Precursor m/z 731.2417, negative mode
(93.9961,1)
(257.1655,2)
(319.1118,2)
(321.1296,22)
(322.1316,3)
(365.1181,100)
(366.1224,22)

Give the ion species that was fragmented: [2M-H]-. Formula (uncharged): C17H22N2O5S. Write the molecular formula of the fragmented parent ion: C34H43N4O10S2-. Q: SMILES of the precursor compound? CNS(=O)(=O)c1cccc(C(=O)N2C(C(=O)O)CC3CCCCC32)c1. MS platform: Bruker timsTOF Pro 2. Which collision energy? stepped 20/40/60 eV. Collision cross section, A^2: 252.1.
